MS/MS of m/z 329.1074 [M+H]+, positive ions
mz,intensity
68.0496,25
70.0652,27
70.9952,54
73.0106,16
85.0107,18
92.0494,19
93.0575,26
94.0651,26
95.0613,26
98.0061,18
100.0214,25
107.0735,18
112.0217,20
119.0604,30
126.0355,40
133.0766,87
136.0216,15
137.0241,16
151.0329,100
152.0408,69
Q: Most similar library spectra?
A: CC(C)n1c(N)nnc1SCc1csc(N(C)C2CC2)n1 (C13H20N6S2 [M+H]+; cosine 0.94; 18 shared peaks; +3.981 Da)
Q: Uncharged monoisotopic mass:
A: 328.0994
Q: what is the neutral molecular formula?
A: C16H16N4O2S
Q: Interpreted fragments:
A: 152.0408 C7H8N2S+; 151.0329 C7H7N2S+; 133.0766 C8H9N2+; 119.0604 C7H7N2+; 70.0652 C4H8N+
Q: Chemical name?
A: 4-({2-[cyclopropyl(methyl)amino]-1,3-thiazol-4-yl}methyl)-3-phenyl-4,5-dihydro-1,2,4-oxadiazol-5-one
Q: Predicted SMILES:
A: CN(c1nc(Cn2c(-c3ccccc3)noc2=O)cs1)C1CC1
Q: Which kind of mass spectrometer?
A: Bruker timsTOF Pro 2
Q: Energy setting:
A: 60 eV
Q: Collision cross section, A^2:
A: 174.2
